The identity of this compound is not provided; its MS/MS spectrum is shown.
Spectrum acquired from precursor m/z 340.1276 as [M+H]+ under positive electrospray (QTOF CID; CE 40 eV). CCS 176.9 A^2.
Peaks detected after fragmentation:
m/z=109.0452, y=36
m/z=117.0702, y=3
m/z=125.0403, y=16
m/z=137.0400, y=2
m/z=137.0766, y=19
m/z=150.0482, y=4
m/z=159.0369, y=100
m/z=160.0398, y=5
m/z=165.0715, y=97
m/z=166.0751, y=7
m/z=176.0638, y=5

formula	C16H16F3N3O2
groups	amide; benzene ring; pyrazole; aryl fluoride
smiles	O=C(NC1CCCOc2cc(F)ccc21)c1ccn(CC(F)F)n1
name	1-(2,2-difluoroethyl)-N-(8-fluoro-2,3,4,5-tetrahydro-1-benzoxepin-5-yl)-1H-pyrazole-3-carboxamide
